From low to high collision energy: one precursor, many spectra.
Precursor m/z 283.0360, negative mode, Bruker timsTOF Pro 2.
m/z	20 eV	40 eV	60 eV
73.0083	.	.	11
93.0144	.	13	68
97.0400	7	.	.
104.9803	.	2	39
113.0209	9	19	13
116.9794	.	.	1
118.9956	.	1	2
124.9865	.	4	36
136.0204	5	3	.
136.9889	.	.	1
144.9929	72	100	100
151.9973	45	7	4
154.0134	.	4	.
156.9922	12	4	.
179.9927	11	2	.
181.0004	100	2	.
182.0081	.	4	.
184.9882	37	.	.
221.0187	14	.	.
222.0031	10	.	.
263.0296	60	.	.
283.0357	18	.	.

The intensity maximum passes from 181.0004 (C8H4FNOS-) at low energy to 144.9929 (C6H3F2S-) at high energy.
Selected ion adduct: [M-H]-
Label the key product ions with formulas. 263.0296 C12H8FN2O2S-; 221.0187 C10H6FN2OS-; 184.9882 C8H3F2OS-; 181.0004 C8H4FNOS-; 179.9927 C8H3FNOS-; 156.9922 C7H3F2S-; 151.9973 C7H3FNS-; 144.9929 C6H3F2S-
Give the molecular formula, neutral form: C12H10F2N2O2S
Translate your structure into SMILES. n1oc(NC(=O)CSc2ccc(F)cc2F)cc1C
